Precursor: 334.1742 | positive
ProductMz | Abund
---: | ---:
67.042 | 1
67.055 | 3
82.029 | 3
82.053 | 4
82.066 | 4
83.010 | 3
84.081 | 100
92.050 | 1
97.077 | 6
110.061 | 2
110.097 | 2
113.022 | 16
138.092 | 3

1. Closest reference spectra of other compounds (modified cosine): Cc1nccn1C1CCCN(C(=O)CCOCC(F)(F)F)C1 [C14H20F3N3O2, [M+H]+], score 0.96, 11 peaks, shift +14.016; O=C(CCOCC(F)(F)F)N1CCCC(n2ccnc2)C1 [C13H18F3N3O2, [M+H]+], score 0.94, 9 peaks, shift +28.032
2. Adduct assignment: [M+H]+
3. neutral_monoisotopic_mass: 333.1664
4. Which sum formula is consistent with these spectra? C15H22F3N3O2
5. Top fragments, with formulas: 113.022 C3H4F3O+, 97.077 C5H9N2+, 84.081 C5H10N+
6. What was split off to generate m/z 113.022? C12H19N3O
7. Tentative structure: CCc1nccn1C1CCCN(C(=O)CCOCC(F)(F)F)C1
8. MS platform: Bruker timsTOF Pro 2
9. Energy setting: 60 eV
10. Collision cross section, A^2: 168.8
